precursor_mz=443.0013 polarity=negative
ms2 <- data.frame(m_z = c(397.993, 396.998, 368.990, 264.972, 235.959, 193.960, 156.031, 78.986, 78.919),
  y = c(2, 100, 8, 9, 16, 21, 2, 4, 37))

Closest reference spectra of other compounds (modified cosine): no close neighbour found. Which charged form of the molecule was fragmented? [M+HCOO]-. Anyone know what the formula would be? C14H15BrN4O3S. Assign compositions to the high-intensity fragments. 396.998 C14H14BrN4O3S-, 78.986 CH3O2S-, 78.919 Br-. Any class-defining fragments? 78.919 = bromide. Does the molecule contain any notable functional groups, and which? amide, sulfone, benzene ring, aryl bromide. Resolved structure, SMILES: c1(-n2cc(C(=O)NC3(C)CCS(=O)(=O)C3)nn2)cccc(Br)c1. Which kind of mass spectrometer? Bruker timsTOF Pro 2. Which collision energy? 20/40/60 eV combined. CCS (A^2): 193.8.
